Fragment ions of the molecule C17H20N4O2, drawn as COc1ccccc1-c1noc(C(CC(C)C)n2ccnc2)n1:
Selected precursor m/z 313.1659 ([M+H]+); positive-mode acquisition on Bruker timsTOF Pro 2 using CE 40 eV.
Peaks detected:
69.0458 = 530 <C3H5N2+>
77.0394 = 185 <C6H5+>
81.0454 = 101 <C4H5N2+>
93.0342 = 121 <C6H5O+>
94.0658 = 179
95.0612 = 792 <C5H7N2+>
97.0650 = 176
120.0451 = 1000 <C7H6NO+>
122.0609 = 340 <C7H8NO+>
132.0450 = 354
134.0484 = 178 <C7H6N2O+>
137.1081 = 215 <C8H13N2+>
148.0759 = 110
149.0714 = 413 <C8H9N2O+>
160.0275 = 361 <C8H4N2O2+>
161.0716 = 490 <C9H9N2O+>
175.0509 = 599 <C9H7N2O2+>
175.0875 = 227 <C10H11N2O+>
203.1184 = 107 <C12H15N2O+>
